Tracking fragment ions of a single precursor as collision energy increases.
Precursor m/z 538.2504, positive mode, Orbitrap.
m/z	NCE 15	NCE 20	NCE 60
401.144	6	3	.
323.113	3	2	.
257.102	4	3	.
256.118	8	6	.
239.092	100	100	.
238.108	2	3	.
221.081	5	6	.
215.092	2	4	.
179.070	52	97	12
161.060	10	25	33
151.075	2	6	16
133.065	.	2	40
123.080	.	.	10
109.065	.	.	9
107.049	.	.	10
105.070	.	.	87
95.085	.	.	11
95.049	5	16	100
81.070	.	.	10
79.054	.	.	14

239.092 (C12H15O5+) is most intense at low collision energy but is overtaken by 95.049 (C6H7O+) at high collision energy.
ADDUCT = [M+NH4]+
FRAGMENTS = 239.092 C12H15O5+, 179.070 C10H11O3+, 161.060 C10H9O2+, 151.075 C9H11O2+, 133.065 C9H9O+, 123.080 C8H11O+, 105.070 C8H9+, 95.085 C7H11+
FORMULA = C23H36O13
NP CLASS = Terpenoids > Monoterpenoids > Iridoids monoterpenoids
SMILES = CC(=O)OCC1(O)C(O)CC2C(COC3OC(CO)C(O)C(O)C3O)=COC(OC(=O)CC(C)C)C21
REPORTED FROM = Viburnum suspensum
